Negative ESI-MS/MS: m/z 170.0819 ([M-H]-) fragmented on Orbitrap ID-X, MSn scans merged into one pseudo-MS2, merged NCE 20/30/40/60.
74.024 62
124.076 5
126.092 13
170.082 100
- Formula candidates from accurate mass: C8H13NO3 (-2.1 ppm)
- Give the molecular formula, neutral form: C8H13NO3
- Substructure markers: 74.024 = glycinate
- Proposed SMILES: O=C(O)CNC(=O)C1CCCC1
- What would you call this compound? 2-(cyclopentylformamido)acetic acid
